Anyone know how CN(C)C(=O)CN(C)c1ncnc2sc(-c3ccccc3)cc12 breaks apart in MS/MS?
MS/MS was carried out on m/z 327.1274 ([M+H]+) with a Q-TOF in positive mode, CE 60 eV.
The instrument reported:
strong (>30%): 240.060 [C13H10N3S+] 211.033 [C12H7N2S+] 213.049 [C12H9N2S+]
medium (5-30%): 140.051 186.038 184.025 185.030 207.080 206.073 179.061 180.068 121.012 196.022 [C12H6NS+] 200.043 223.033 [C13H7N2S+] 254.076 [C14H12N3S+] 227.061 154.065 239.055 153.058
CCS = 179.1
